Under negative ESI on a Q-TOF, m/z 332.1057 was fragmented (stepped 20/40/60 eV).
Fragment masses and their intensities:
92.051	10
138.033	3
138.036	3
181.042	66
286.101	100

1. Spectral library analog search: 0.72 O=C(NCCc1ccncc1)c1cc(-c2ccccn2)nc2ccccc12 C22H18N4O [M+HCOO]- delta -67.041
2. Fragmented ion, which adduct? [M+HCOO]-
3. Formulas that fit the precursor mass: C17H18ClNO (-0.7 ppm), C15H14FN3O2 (+1.7 ppm), C8H19F2N5S2 (+8.7 ppm); 30 CHNOPSFCl formulas within 10 ppm
4. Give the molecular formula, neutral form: C15H14FN3O2
5. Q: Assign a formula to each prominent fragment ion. 286.101 C15H13FN3O2-, 181.042 C8H6FN2O2-, 138.036 C7H5FNO-
6. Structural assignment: NC(=O)c1cc(F)cc(C(=O)NCCc2ccccn2)c1
7. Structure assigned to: 5-fluoro-N1-[2-(pyridin-2-yl)ethyl]benzene-1,3-dicarboxamide
